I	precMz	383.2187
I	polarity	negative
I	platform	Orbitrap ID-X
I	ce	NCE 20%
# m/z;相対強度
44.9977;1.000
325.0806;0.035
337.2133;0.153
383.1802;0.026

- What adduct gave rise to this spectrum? [M+HCOO]-
- Chemical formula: C18H30N2O4
- Key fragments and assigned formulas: 337.2133 C18H29N2O4-
- Structural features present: amide, pyrrolidine
- SMILES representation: CC1(CNC(=O)C2CCCOC2)CCN(C(=O)C2CCCOC2)C1
